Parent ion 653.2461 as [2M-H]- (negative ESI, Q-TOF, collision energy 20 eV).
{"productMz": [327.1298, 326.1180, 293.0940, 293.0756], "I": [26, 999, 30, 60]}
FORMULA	C19H18FNO3
